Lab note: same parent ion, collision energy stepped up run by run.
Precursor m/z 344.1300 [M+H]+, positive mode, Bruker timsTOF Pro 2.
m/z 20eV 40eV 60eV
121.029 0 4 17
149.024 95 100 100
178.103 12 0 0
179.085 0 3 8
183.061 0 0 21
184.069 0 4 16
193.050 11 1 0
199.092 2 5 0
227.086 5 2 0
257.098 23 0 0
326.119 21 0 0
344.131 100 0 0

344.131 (C19H19FNO4+) dominates at low energy and 149.024 (C8H5O3+) at high energy.
1. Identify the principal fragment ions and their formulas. 326.119 C19H17FNO3+, 193.050 C10H9O4+, 178.103 C11H13FN+, 149.024 C8H5O3+, 121.029 C7H5O2+
2. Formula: C19H18FNO4
3. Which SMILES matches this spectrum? Cc1cc(C2CN(C(=O)c3cccc4c3OCO4)CCO2)ccc1F
